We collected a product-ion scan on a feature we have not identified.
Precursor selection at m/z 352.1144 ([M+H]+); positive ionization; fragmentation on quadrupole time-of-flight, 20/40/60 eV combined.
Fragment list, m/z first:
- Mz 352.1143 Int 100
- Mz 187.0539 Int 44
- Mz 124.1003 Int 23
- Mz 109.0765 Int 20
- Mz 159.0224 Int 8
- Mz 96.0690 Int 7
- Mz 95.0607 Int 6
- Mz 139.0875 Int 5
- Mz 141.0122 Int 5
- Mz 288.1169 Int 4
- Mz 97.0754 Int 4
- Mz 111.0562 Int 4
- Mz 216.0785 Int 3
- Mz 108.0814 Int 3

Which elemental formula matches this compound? C13H19F2N3O4S. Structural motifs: carboxylic acid; sulfonamide; piperidine; pyrazole. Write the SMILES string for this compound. C(C)n1nc(C)c(S(=O)(=O)N2CCC(C(=O)O)C(F)(F)C2)c1C. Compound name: 1-[(1-ethyl-3,5-dimethyl-1H-pyrazol-4-yl)sulfonyl]-3,3-difluoropiperidine-4-carboxylic acid.
